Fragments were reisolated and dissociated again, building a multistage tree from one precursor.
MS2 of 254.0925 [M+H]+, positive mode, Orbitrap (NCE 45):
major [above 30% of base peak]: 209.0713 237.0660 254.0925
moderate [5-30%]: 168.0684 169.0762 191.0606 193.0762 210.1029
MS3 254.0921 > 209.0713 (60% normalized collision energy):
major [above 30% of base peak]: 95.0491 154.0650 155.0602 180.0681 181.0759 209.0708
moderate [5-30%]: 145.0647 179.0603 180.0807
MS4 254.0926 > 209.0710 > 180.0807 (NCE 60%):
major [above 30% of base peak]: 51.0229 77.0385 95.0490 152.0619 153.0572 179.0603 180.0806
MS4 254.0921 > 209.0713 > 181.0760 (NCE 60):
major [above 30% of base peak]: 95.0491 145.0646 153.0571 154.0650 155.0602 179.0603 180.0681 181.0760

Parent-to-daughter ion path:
C14H12N3O2+ -(CH3NO)-> C13H9N2O+ -(CO)-> C12H9N2+
Question: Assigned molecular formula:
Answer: C14H11N3O2
Question: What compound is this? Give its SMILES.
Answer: Cc1nn(-c2ccccc2)c2ncc(C(=O)O)cc12
Question: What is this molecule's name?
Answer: 3-methyl-1-phenyl-1H-pyrazolo[3,4-b]pyridine-5-carboxylic acid
